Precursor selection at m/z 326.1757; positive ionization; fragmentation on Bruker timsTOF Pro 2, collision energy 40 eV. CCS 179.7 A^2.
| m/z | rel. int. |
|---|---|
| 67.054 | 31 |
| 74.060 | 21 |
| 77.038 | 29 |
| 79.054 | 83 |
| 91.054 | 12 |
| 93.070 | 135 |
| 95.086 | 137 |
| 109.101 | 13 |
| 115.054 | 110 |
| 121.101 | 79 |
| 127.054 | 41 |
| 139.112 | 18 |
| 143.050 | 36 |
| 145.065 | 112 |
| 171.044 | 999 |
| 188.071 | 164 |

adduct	[M+H]+
precursor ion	C20H24NO3+
fragments	188.071 C11H10NO2+, 171.044 C11H7O2+, 145.065 C10H9O+, 121.101 C9H13+, 115.054 C9H7+, 95.086 C7H11+, 93.070 C7H9+, 79.054 C6H7+
formula	C20H23NO3
groups	amide, phenol, benzene ring
smiles	O=C(NC1CCOC2(CCCC2)C1)c1cc2ccccc2cc1O
